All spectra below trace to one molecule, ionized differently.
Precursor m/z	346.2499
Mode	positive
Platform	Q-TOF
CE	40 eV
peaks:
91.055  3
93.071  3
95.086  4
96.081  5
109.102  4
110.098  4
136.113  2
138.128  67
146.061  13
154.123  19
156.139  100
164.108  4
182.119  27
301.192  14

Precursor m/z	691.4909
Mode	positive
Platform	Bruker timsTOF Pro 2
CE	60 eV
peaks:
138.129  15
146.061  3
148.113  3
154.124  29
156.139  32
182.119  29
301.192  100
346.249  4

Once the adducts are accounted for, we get 345.2426 from 346.2499 as [M+H]+, 345.2418 from 691.4909 as [2M+H]+.
Provide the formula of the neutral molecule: C20H31N3O2. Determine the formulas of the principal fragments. from the [2M+H]+ precursor, 301.192 C18H25N2O2+; 182.119 C10H16NO2+; 156.139 C9H18NO+; 154.124 C9H16NO+; 138.129 C9H16N+. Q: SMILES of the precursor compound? CN(C)Cc1ccc(CNC(=O)N2CCC(C3CCCO3)CC2)cc1. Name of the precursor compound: N-({4-[(dimethylamino)methyl]phenyl}methyl)-4-(oxolan-2-yl)piperidine-1-carboxamide.
